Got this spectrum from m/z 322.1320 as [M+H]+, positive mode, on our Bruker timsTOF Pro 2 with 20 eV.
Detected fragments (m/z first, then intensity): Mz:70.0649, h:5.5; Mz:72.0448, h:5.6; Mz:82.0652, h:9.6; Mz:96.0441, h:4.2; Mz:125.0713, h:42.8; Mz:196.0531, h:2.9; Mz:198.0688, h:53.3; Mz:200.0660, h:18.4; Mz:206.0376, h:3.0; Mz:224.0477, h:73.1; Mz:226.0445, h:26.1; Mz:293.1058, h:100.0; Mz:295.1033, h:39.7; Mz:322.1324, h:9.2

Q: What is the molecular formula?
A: C16H20ClN3O2
Q: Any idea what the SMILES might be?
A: c1cc(C2CN(C(=O)NC3C4CNCC43)CCO2)ccc1Cl
